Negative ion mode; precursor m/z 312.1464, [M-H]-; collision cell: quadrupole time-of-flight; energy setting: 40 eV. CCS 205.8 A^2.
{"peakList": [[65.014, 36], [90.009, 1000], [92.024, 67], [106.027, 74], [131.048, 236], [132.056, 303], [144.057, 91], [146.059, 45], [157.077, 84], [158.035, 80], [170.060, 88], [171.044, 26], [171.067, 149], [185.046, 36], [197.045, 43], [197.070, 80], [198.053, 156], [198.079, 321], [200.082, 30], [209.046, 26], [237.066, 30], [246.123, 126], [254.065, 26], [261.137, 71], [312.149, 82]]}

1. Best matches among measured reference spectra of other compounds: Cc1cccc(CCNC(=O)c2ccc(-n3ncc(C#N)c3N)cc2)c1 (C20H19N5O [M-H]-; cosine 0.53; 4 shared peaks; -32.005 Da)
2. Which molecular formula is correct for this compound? C16H19N5O2
3. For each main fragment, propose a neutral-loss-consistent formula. 198.079 C10H8N5-; 171.067 C9H7N4-; 90.009 C4N3-
4. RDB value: 10
5. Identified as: N-[4-(5-amino-4-cyano-1H-pyrazol-1-yl)phenyl]-2-ethoxybutanamide
6. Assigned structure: CCOC(CC)C(=O)Nc1ccc(-n2ncc(C#N)c2N)cc1
